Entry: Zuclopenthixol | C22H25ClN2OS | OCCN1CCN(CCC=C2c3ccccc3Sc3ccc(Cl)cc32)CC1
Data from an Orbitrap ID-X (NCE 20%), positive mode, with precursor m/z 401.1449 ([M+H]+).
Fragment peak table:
100.0752 (I=68) <C5H10NO+>
128.0939 (I=137) <C6H12N2O+>
231.0032 (I=25) <C13H8ClS+>
271.0341 (I=57) <C16H12ClS+>
273.0503 (I=62) <C16H14ClS+>
356.1100 (I=31) <C20H21ClN2S+>
401.1453 (I=1000) <C22H26ClN2OS+>
